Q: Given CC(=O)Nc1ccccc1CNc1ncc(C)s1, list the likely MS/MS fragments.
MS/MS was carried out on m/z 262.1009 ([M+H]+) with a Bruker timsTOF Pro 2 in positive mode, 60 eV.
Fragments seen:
mz	Abundance (%)	annotation
106.065	100	C7H8N+
77.039	23	C6H5+
79.054	17	C6H7+
130.066	10	C9H8N+
115.033	9	C4H7N2S+
73.011	6
78.034	4
103.054	2
CCS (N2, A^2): 154.9
